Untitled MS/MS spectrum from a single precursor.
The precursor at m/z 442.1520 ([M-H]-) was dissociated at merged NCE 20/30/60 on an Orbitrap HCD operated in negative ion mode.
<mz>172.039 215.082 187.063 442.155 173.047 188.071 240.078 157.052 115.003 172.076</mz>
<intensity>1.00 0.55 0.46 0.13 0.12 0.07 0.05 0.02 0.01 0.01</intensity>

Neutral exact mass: 443.1594. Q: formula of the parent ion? C24H20N5O4-. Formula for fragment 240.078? C13H10N3O2-. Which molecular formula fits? C24H21N5O4. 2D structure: COc1ccccc1-c1ccc(=O)n(CC(=O)Nc2ccccc2-c2ccc(=O)n(C)n2)n1.
